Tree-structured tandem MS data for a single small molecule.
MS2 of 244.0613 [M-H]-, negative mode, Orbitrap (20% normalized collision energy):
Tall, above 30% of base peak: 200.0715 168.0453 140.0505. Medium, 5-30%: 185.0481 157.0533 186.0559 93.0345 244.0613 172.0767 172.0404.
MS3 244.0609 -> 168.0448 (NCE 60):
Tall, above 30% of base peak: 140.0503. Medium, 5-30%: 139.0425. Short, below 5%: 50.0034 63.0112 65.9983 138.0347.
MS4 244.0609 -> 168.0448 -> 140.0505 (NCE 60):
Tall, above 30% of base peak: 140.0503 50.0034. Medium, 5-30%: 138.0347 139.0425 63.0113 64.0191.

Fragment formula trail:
C13H10NO4- -(C2H4O3)-> C11H6NO- -(CO)-> C10H6N-
What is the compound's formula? C13H11NO4. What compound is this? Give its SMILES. COc1ccccc1-n1cc(C(=O)O)ccc1=O.
